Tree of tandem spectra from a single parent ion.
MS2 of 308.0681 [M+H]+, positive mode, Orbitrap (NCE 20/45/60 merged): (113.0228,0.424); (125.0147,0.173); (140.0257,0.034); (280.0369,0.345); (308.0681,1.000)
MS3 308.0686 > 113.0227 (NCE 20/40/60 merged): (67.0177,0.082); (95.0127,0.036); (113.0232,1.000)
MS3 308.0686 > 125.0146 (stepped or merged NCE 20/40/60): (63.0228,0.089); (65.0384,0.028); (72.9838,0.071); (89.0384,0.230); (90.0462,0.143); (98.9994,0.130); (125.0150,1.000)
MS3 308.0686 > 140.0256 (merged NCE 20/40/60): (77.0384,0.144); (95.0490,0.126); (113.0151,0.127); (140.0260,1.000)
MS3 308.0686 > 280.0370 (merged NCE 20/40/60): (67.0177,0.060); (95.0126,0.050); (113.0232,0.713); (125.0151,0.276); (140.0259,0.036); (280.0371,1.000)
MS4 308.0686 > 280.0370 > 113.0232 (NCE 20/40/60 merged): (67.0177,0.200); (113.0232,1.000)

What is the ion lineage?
C15H15ClNO4+ -(C10H10ClNO)-> C5H5O3+
C15H15ClNO4+ -(C8H9NO4)-> C7H6Cl+
C15H15ClNO4+ -(C8H8O4)-> C7H7ClN+
C15H15ClNO4+ -(C2H4)-> C13H11ClNO4+ -(C8H6ClNO)-> C5H5O3+
- What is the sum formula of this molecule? C15H14ClNO4
- What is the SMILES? CCOc1coc(C(=O)NCc2ccccc2Cl)cc1=O
